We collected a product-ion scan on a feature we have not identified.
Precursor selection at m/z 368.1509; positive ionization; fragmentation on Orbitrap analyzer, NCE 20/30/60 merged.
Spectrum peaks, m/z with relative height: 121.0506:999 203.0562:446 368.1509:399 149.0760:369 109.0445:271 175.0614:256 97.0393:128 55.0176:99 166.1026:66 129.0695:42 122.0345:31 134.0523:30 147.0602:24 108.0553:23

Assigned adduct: [M+H]+. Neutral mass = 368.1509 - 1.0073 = 367.1436 Da.
Formula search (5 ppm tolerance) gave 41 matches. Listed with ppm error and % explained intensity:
C19H18FN5O2 -2.3 ppm, 100%
C10H20F2N9O2P -2.6 ppm, 91%
C11H20ClF2N9O -3.0 ppm, 98%
C12H23F2N7S2 +3.2 ppm, 88%
C14H21F4N5S -4.8 ppm, 82%
Fragment-based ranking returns C19H18FN5O2; error = -2.3 ppm, RDBE = 13.
Top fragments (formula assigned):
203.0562 C9H7N4O2+, loss of C10H12FN
175.0614 C8H7N4O+, loss of C11H12FNO
149.0760 C10H10F+, loss of C9H9N5O2
121.0506 C5H5N4+, loss of C14H14FNO2
109.0445 C7H6F+, loss of C12H13N5O2; fluorobenzyl
97.0393 C4H5N2O+, loss of C15H14FN3O
55.0176 C3H3O+, loss of C16H16FN5O
With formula C19H18FN5O2, the structure that explains the spectrum is O=C(CCc1nc(-c2ncccn2)no1)N1CCCC1c1cccc(F)c1.
